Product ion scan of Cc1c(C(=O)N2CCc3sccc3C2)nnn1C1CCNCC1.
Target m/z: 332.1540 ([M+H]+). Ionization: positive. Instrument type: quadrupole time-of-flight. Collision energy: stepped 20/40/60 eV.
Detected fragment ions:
# > 30 %
82.0660 [C5H8N+] 84.0817 [C5H10N+] 167.1184 332.1546 [C16H22N5OS+]
# 5–30 %
84.0453 [C4H6NO+] 86.0610 [C4H8NO+] 136.0764 138.0379 [C7H8NS+] 165.1031 221.0753 249.0813 [C11H13N4OS+] 304.1486
